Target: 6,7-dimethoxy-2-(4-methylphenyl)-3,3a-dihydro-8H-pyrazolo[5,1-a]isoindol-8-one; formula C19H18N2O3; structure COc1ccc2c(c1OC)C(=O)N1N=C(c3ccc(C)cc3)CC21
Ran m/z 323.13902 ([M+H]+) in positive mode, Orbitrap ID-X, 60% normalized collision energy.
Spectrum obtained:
Dominant: [91.05399; 148.03920; 174.05516; 177.04219; 192.06561]
Intermediate: [105.06967; 109.06462; 116.04928; 117.05713; 118.06494; 119.04906; 121.05207; 132.08066; 134.05988; 146.05994; 149.04707; 162.05500; 163.06284; 164.07064; 190.04995]
